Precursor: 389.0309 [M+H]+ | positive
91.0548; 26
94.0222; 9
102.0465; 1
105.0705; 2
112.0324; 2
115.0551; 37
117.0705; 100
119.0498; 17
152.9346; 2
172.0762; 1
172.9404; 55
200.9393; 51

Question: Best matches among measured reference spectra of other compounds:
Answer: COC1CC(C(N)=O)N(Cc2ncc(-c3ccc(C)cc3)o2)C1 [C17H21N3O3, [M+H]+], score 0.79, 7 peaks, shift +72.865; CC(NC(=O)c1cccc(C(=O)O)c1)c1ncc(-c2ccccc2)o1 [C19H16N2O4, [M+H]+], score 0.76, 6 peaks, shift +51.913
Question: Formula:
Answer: C18H14BrFN2O2
Question: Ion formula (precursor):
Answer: C18H15BrFN2O2+
Question: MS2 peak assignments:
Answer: 172.9404 C6H3BrF+, 94.0222 C6H3F+
Question: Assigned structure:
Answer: Cc1ccc(-c2cnc(CNC(=O)c3cc(F)ccc3Br)o2)cc1
Question: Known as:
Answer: 2-bromo-5-fluoro-N-{[5-(4-methylphenyl)-1,3-oxazol-2-yl]methyl}benzamide
Question: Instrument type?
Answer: Bruker timsTOF Pro 2
Question: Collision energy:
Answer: 60 eV
Question: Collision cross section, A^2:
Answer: 184.5
